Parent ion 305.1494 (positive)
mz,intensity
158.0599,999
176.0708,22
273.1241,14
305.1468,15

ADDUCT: [M+H]+
FORMULA: C16H20N2O4
PRECURSOR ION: C16H21N2O4+
FRAGMENTS: 158.0599 C10H8NO+
GROUPS: carboxylic acid; amide; methoxy; benzene ring; indole
SMILES: COCC(C)(CC(=O)O)NC(=O)c1cccc2c1ccn2C
INSTRUMENT: Orbitrap ID-X
COLLISION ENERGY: NCE 20
